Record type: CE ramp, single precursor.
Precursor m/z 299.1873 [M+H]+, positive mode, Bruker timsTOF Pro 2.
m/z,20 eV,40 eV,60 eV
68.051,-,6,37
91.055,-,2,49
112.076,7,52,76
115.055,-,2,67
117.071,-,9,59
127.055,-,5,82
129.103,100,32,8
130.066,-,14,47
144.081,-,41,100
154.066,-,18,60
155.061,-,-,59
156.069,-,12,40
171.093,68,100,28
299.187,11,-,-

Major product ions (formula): 171.093 C11H11N2+; 156.069 C10H8N2+; 155.061 C10H7N2+; 154.066 C11H8N+; 129.103 C6H13N2O+; 112.076 C6H10NO+; 91.055 C7H7+; 68.051 C4H6N+. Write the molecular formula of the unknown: C17H22N4O. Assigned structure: Cc1cccc(-c2[nH]ncc2CN2CCC(CC(N)=O)C2)c1.
